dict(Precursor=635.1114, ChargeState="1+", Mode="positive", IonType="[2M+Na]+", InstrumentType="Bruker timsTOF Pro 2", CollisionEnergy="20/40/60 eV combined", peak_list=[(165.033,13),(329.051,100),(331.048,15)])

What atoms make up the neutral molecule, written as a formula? C13H14N4OS2
Detected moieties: thioether; thiophene
Identity: 3-ethyl-4-methyl-5-({[5-(thiophen-2-yl)-1,3-oxazol-2-yl]methyl}sulfanyl)-4H-1,2,4-triazole
Structure, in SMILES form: n1nc(CC)n(C)c1SCc1ncc(-c2cccs2)o1
